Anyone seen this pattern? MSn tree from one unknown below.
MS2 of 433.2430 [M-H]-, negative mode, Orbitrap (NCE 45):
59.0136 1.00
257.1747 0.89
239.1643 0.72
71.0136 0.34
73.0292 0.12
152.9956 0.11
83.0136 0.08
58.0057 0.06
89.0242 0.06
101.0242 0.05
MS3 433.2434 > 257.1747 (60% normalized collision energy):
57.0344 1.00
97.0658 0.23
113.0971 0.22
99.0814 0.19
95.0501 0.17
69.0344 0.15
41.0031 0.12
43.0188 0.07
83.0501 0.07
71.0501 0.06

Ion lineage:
C21H37O9- -(C7H12O5)-> C14H25O4-
Formula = C21H38O9
Smiles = COCC1OC(OC(CCCCCC(C)=O)CCCCCC(=O)O)C(O)C(O)C1O
